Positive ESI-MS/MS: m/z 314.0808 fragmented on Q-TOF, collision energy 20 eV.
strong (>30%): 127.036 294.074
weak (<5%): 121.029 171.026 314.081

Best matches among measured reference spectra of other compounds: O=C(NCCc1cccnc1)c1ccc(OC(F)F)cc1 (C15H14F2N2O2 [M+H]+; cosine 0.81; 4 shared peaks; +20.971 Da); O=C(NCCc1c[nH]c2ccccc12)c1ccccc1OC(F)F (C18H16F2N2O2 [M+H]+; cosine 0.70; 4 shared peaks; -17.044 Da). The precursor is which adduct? [M+H]+. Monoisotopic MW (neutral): 313.0726. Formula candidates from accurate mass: C15H11F4NO2 (+3.0 ppm), C11H18Cl2FN3O2 (-7.9 ppm), C12H12FN3O6 (+8.0 ppm); 62 CHNOPSFCl formulas within 10 ppm. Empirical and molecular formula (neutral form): C15H11F4NO2. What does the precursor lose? FH (hydrogen fluoride) to 294.074. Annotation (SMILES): O=C(NCc1ccc(F)cc1F)c1ccccc1OC(F)F.
